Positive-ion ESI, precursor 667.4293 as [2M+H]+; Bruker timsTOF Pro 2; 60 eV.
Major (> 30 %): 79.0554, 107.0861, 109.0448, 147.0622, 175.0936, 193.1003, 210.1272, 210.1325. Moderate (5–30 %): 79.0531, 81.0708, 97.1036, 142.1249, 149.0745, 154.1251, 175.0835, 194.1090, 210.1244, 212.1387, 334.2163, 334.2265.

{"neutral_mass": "333.2104", "formula": "C20H28FNO2", "smiles": "O=C(CCC1CCCC1)NCC1(c2cccc(F)c2)CCOCC1"}
